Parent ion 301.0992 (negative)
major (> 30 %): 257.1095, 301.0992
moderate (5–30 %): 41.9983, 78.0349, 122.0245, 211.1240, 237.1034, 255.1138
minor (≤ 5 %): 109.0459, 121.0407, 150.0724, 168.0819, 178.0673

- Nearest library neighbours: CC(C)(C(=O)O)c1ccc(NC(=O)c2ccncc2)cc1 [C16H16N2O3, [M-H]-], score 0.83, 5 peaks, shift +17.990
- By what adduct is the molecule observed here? [M-H]-
- Elemental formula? C16H15FN2O3
- Loss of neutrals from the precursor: CO2 (carbon dioxide) to 257.1095
- Hydrogen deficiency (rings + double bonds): 10
- Identify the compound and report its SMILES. O=C(NCCCc1cccc(F)c1)c1ccnc(C(=O)O)c1
- Instrument: Orbitrap ID-X, MSn scans merged into one pseudo-MS2
- Collision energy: merged NCE 20/30/40/60
